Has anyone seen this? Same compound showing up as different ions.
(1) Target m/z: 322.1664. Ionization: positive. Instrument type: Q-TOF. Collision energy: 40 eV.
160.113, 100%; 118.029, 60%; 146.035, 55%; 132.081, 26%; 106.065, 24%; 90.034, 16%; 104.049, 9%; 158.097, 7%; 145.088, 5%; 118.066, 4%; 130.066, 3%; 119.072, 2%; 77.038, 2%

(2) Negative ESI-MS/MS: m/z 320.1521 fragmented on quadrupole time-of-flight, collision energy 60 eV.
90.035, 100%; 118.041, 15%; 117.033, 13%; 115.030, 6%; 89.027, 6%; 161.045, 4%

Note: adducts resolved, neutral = 321.1591 from 322.1664 as [M+H]+, 321.1594 from 320.1521 as [M-H]-.
1. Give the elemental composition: C18H19N5O
2. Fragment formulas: from the [M-H]- precursor, 161.045 C7H5N4O-, 118.041 C6H4N3-, 90.035 C6H4N-, 89.027 C6H3N-
3. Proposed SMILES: O=C(NC1CCN(c2ccccc2)CC1)c1ccc2[nH]nnc2c1
